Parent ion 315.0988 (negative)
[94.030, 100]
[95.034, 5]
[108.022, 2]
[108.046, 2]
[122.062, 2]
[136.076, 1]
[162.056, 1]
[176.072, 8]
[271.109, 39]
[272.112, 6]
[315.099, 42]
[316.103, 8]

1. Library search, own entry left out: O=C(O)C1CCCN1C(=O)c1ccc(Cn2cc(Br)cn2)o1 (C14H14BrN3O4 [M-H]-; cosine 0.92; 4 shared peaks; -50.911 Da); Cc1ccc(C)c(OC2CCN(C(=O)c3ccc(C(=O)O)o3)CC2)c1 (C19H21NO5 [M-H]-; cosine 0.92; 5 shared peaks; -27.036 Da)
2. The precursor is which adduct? [M-H]-
3. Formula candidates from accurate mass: C16H16N2O5 (+0.5 ppm), C17H17FN2OS (+4.8 ppm), C7H15F3N8OS (+6.1 ppm); 59 CHNOPSFCl formulas within 10 ppm
4. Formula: C16H16N2O5
5. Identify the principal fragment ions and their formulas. 271.109 C15H15N2O3-; 176.072 C10H10NO2-; 94.030 C5H4NO-
6. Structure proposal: O=C(O)C1CCCN1C(=O)c1ccc(Cn2ccccc2=O)o1
7. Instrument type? Bruker timsTOF Pro 2
8. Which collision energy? 20/40/60 eV combined
9. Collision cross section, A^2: 171.1
